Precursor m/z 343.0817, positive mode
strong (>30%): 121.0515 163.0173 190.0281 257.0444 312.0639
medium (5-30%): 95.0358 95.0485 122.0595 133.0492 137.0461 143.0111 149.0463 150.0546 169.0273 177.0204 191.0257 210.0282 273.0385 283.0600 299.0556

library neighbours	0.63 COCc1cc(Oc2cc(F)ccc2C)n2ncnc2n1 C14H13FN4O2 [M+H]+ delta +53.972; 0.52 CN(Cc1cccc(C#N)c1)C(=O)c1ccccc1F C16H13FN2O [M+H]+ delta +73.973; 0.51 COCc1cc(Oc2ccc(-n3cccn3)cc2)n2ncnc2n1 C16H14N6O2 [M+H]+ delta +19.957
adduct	[M+H]+
formula	C14H10F4N4O2
fragments	312.0639 C13H8F4N4O+; 299.0556 C12H7F4N4O+; 149.0463 C6H5N4O+; 137.0461 C5H5N4O+; 133.0492 C6H5N4+
smiles	COCc1cc(Oc2ccc(F)c(C(F)(F)F)c2)n2ncnc2n1
name	7-[4-fluoro-3-(trifluoromethyl)phenoxy]-5-(methoxymethyl)-[1,2,4]triazolo[1,5-a]pyrimidine
instrument	Bruker timsTOF Pro 2
collision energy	60 eV
ccs	172.6
